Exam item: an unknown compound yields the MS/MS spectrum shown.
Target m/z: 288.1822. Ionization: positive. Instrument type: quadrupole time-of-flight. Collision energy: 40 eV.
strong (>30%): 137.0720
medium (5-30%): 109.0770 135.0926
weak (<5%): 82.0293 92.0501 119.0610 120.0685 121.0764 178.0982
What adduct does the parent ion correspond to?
[M+H]+
Monoisotopic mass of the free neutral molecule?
287.1746
Which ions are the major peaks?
137.0720 C7H9N2O+, 135.0926 C8H11N2+, 109.0770 C6H9N2+
m/z 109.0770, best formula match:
C6H9N2+
Formula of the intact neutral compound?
C15H21N5O
Proposed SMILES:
CCc1nn(C)cc1C(=O)NCC1CCn2ccnc2C1
